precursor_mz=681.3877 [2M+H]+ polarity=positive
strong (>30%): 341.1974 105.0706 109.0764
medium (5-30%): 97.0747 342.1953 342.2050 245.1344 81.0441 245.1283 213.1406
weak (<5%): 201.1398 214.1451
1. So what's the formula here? C19H24N4O2
2. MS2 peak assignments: 341.1974 C19H25N4O2+, 245.1283 C14H17N2O2+, 109.0764 C6H9N2+, 105.0706 C8H9+, 81.0441 C4H5N2+
3. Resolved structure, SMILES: CCn1cc(CNC(=O)C2CC(=O)N(Cc3ccc(C)cc3)C2)cn1
4. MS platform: Bruker timsTOF Pro 2
5. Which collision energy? 40 eV
6. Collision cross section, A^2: 247.8
